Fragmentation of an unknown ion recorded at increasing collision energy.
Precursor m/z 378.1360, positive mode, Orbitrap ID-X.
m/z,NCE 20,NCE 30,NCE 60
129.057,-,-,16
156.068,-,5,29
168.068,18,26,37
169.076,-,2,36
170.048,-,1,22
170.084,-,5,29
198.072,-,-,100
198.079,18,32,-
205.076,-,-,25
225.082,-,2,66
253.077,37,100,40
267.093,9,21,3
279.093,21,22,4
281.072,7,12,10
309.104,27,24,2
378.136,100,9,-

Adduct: [M+H]+
Formula: C20H16FN5O2
Smiles: c1(F)ccc(Oc2ccc(NC(=O)CCn3ccnn3)c3cnccc23)cc1
